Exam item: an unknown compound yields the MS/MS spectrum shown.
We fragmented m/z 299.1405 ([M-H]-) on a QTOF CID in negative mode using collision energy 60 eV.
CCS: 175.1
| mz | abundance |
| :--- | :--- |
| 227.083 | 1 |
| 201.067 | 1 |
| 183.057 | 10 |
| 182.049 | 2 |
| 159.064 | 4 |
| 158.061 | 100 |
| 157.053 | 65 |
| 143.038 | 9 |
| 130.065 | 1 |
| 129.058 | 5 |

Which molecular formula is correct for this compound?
C17H20N2O3
Structural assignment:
C(=O)(NC1CCCOCC1)c1cnc2c(C)cccc2c1O
